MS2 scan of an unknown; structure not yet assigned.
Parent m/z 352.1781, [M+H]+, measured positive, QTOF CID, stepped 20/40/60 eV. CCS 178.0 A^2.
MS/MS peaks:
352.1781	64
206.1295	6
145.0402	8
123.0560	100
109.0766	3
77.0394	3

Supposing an [M+H]+ ion, M works out to 352.1781 - 1.0073 = 351.1708 Da.
Candidates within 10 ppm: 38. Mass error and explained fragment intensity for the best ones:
C16H22FN5O3 +0.4 ppm, 100%
C19H21N5O2 +3.7 ppm, 100%
C14H22ClN9 +6.1 ppm, 100%
Tied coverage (C19H21N5O2 / C14H22ClN9). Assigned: C19H21N5O2 | +3.7 ppm | RDBE 12
Key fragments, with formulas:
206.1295 C11H16N3O+, loss of C8H6N2O
145.0402 C8H5N2O+, loss of C11H17N3O
123.0560 C6H7N2O+, loss of C13H15N3O
77.0394 C6H5+, loss of C13H17N5O2; phenyl
Substructure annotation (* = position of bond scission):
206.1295 *C1CCN(C(=O)c2cc(C)nn2C)CC1
145.0402 *c1nc(-c2ccccc2)no1
123.0560 *C(=O)c1cc(C)nn1C
77.0394 *c1ccccc1
It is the C19H21N5O2 compound drawn as Cc1cc(C(=O)N2CCC(c3nc(-c4ccccc4)no3)CC2)n(C)n1.
